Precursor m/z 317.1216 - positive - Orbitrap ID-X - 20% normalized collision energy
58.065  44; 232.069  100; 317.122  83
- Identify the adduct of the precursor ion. [M+H]+
- Exact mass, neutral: 316.1147
- Formula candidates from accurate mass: C13H15F3N4O2 (-1.2 ppm), C9H21ClN4O6 (-2.0 ppm), C10H22ClFN4O2S (+2.3 ppm), C18H20O3S (+3.2 ppm), C15H19ClF2N2O (-3.4 ppm); 27 CHNOPSFCl formulas within 5 ppm
- Molecular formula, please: C13H15F3N4O2
- Product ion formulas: 232.069 C9H9F3N3O+; 58.065 C3H8N+
- Which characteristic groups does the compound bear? amide, morpholine, pyrimidine, trifluoromethyl
- Any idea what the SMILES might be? O=C(NC1CC1)C1CN(c2nccc(C(F)(F)F)n2)CCO1
- Chemical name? N-cyclopropyl-4-[4-(trifluoromethyl)pyrimidin-2-yl]morpholine-2-carboxamide
